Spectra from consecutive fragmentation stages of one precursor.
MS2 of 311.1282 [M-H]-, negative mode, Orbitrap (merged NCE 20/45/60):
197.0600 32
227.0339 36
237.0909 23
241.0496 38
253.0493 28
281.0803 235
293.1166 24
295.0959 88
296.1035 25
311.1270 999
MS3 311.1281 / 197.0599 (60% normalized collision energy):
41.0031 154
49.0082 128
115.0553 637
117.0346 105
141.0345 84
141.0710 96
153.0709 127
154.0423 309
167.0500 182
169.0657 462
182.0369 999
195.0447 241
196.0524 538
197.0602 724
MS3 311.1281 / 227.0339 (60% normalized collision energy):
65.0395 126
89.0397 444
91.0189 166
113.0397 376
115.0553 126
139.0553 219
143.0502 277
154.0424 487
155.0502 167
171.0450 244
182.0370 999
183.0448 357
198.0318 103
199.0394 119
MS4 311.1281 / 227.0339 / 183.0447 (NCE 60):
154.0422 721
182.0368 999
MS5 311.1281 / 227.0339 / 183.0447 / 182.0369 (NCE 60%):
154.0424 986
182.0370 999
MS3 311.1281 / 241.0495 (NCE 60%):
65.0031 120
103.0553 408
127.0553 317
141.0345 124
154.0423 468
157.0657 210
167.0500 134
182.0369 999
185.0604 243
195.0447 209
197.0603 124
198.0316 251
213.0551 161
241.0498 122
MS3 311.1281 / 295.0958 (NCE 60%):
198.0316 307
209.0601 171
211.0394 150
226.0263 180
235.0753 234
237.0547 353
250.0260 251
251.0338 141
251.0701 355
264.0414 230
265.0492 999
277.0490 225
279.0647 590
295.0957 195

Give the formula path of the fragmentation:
C19H19O4-, minus C6H10O2 gives C13H9O2-
C19H19O4-, minus C6H12 gives C13H7O4-, minus CO2 gives C12H7O2-, minus H gives C12H6O2-
C19H19O4-, minus C5H10 gives C14H9O4-
C19H19O4-, minus CH4 gives C18H15O4-
{"formula": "C19H20O4", "class": "Phenylpropanoids and polyketides > Coumarins and derivatives > Pyranocoumarins", "smiles": "c12c(c(O)c3ccc(=O)oc3c1C(C)(C)C=C)C=CC(C)(C)O2", "name": "nor-Dentatin", "main_family": "Rutaceae"}
